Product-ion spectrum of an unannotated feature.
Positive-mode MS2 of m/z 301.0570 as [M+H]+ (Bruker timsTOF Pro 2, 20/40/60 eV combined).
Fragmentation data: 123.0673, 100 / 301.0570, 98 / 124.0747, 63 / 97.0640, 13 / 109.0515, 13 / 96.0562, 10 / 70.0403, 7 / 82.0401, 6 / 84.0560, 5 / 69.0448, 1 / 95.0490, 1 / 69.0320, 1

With [M+H]+ as the ion type, we get M = 301.0570 - 1.0073 = 300.0497.
61 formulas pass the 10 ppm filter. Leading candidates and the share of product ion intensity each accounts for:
C13H8N4O5 +0.8 ppm, 100%
C11H10F2N4O2S +1.6 ppm, 100%
C14H12N4S2 -2.0 ppm, 100%
C10H9FN4O6 -3.0 ppm, 100%
Although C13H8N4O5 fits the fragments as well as C11H10F2N4O2S does, the formula is C11H10F2N4O2S (+1.6 ppm, RDBE 8).
Product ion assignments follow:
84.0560 C3H6N3+, loss of C8H5F2NO2S
82.0401 C3H4N3+, loss of C8H7F2NO2S
70.0403 C2H4N3+, loss of C9H7F2NO2S
Taken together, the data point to O=S(=O)(c1cccc(F)c1F)N1CCCn2ncnc21 (C11H10F2N4O2S).
